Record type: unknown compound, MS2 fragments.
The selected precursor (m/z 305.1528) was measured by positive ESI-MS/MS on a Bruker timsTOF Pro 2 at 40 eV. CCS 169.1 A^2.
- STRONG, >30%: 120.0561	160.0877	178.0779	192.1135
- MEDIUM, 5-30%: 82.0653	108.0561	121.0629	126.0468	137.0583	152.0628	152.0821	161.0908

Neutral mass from [M+H]+: 305.1528 - 1.0073 = 304.1455 Da.
Elemental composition C14H17FN6O (+2.4 ppm, RDBE 9), picked from 30 formulas within 10 ppm.
Annotated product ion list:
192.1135 C10H14N3O+, loss of C4H4FN3
178.0779 C9H9FN3+, loss of C5H9N3O
152.0821 C7H10N3O+, loss of C7H8FN3
152.0628 C7H7FN3+, loss of C7H11N3O
120.0561 C6H6N3+, loss of C8H12FN3O
108.0561 C5H6N3+, loss of C9H12FN3O
82.0653 C5H8N+, loss of C9H10FN5O
Formula C14H17FN6O - structure COC1CC(CNc2ncc(F)cn2)N(c2ccncn2)C1.
